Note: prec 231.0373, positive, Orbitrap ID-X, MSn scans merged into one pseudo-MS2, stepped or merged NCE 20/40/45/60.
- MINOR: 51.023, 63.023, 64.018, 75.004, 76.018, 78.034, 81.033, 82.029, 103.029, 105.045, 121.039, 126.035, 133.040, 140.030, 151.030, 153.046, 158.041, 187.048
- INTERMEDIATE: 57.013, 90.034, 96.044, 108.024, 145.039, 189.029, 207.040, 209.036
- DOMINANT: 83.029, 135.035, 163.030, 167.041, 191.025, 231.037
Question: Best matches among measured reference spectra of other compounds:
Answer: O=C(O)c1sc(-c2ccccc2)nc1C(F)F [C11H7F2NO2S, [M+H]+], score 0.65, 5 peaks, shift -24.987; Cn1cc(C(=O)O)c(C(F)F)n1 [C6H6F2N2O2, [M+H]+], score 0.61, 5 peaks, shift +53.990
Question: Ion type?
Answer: [M+H]+
Question: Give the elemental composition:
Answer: C9H5F3N2O2
Question: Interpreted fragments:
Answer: 191.025 C9H4FN2O2+; 167.041 C8H5F2N2+; 163.030 C8H4FN2O+; 145.039 C8H5N2O+; 133.040 C7H5N2O+
Question: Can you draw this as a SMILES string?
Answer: O=C(O)c1c(C(F)(F)F)nc2ccccn12
